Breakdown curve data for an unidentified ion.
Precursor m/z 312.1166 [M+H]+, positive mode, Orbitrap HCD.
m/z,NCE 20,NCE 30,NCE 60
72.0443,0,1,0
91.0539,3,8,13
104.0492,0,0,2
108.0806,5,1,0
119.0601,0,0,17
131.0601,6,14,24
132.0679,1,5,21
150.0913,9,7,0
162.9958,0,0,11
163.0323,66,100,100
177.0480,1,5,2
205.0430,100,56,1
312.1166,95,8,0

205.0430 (C10H9N2OS+) rules the low-energy spectrum, and 163.0323 (C8H7N2S+) rules the high-energy one.
- Determine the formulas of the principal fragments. 205.0430 C10H9N2OS+, 163.0323 C8H7N2S+, 132.0679 C8H8N2+, 131.0601 C8H7N2+, 119.0601 C7H7N2+, 91.0539 C7H7+
- Anyone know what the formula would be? C17H17N3OS
- Canonical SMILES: O=C(CSCc1nc2ccccc2[nH]1)NCc1ccccc1
